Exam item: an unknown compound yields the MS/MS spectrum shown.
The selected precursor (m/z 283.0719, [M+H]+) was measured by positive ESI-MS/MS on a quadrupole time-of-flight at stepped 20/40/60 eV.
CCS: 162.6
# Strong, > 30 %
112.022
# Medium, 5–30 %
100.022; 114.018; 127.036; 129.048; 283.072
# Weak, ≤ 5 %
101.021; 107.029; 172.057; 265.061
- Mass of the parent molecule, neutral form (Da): 282.0638
- Precursor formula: C13H13F2N2OS+
- Which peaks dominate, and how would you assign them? 129.048 C5H9N2S+; 127.036 C7H5F2+; 112.022 C5H6NS+; 100.022 C4H6NS+
- Peak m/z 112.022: C5H6NS+
- To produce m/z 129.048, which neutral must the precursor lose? C8H4F2O
- Give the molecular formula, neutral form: C13H12F2N2OS
- How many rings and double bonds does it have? 8
- Structural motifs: amide; benzene ring; thiazole; aryl fluoride
- Give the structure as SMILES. O=C(Cc1ccc(F)c(F)c1)NCCc1nccs1
- Identity: 2-(3,4-difluorophenyl)-N-[2-(1,3-thiazol-2-yl)ethyl]acetamide
